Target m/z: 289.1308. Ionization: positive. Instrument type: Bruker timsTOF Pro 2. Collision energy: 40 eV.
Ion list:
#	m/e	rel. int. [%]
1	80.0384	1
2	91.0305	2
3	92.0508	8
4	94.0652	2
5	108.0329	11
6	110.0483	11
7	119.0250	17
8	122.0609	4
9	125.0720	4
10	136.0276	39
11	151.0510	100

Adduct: [M+H]+
Formula: C14H16N4O3
Smiles: COc1ccc(NC(=O)NCc2cccnc2OC)cn1
